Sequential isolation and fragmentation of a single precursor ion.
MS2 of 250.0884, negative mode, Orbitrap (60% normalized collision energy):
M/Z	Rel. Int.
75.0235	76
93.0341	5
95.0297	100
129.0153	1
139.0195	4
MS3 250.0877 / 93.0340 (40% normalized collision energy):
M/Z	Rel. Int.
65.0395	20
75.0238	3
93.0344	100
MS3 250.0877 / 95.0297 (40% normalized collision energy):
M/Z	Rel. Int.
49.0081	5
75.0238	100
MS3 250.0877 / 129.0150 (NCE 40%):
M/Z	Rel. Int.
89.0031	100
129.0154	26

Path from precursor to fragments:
C13H13FNO3-, minus C7H8FNO2 gives C6H5O-
C13H13FNO3-, minus C7H9NO3 gives C6H4F-
Adduct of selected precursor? [M-H]-
Write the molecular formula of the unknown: C13H14FNO3
Structure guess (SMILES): O=C(O)C1CCCN(C(=O)c2ccccc2F)C1
